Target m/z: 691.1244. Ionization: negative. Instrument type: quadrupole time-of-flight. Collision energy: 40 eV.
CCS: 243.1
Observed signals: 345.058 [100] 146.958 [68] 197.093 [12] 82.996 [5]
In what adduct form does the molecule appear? [2M-H]-. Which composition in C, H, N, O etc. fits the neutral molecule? C13H18N2O5S2. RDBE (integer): 6. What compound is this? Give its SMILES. CN(CC(=O)NC1(C(=O)O)CCCC1)S(=O)(=O)c1cccs1.
